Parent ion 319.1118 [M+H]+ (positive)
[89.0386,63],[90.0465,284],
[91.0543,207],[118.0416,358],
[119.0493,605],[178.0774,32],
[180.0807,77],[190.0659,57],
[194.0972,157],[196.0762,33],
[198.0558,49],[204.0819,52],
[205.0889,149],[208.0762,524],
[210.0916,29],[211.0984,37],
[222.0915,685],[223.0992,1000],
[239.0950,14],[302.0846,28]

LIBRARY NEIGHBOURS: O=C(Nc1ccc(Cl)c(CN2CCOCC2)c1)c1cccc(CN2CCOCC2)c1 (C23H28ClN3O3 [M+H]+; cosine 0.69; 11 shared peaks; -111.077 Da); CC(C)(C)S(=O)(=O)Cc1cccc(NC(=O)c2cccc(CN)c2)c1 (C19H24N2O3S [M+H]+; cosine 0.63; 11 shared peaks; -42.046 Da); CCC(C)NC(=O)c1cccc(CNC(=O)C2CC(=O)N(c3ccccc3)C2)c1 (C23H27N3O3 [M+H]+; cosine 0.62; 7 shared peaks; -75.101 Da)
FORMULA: C16H18N2O3S
PRECURSOR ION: C16H19N2O3S+
FRAGMENTS: 223.0992 C15H13NO+, 222.0915 C15H12NO+, 208.0762 C14H10NO+, 194.0972 C14H12N+, 119.0493 C8H7O+, 118.0416 C8H6O+, 91.0543 C7H7+, 90.0465 C7H6+
DIAGNOSTIC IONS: 91.0543 = benzyl/tropylium
SMILES: Cc1ccc(NC(=O)c2cccc(CN)c2)cc1S(C)(=O)=O
INSTRUMENT: Bruker timsTOF Pro 2
COLLISION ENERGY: 40 eV
CCS: 170.2
